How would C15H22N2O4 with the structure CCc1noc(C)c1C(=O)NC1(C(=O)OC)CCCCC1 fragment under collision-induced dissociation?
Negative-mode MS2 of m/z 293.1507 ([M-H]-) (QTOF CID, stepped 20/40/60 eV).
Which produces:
261.1230=100 C14H17N2O3-, 162.0928=92, 293.1510=63 C15H21N2O4-, 217.1353=63 C13H17N2O-, 217.1318=16, 135.0552=8 C7H7N2O-, 233.1305=4 C13H17N2O2-, 83.0501=3 C5H7O-, 82.0303=3 C4H4NO-, 233.1589=3, 109.0479=3, 121.0648=3 C8H9O-
CCS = 169.2
